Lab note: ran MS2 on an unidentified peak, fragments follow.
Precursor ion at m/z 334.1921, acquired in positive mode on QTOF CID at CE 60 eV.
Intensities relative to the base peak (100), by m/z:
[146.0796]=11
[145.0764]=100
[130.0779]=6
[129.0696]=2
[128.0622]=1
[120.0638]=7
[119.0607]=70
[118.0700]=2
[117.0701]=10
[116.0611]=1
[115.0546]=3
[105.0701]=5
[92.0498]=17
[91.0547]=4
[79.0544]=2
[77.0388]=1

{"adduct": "[M+H]+", "formula": "C21H23N3O", "smiles": "Cc1ccn2cc(CNC(=O)Cc3ccc4c(c3)CCCC4)nc2c1"}
